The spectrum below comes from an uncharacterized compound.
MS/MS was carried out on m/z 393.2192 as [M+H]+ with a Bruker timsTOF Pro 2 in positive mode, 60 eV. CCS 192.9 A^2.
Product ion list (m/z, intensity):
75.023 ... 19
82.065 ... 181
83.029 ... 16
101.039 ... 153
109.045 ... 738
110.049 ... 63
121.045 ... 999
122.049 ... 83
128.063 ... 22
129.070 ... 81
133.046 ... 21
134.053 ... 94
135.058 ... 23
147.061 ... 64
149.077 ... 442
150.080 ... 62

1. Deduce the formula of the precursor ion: C21H30FN2O4+
2. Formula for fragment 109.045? C7H6F+
3. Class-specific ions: 109.045 = fluorobenzyl
4. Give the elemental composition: C21H29FN2O4
5. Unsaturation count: 8
6. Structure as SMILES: CC(C)C(O)C(=O)NCC1(O)CCN(C(=O)C2(c3ccc(F)cc3)CCC2)C1
